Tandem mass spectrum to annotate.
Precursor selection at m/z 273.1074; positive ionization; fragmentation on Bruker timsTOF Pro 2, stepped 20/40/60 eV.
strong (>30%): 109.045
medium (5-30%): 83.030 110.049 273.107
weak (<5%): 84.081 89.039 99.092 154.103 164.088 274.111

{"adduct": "[M+H]+", "diagnostic_ions": "109.045 = fluorobenzyl", "formula": "C12H17FN2O2S", "smiles": "C1C(N(C)C)CN1S(=O)(=O)Cc1cccc(F)c1"}
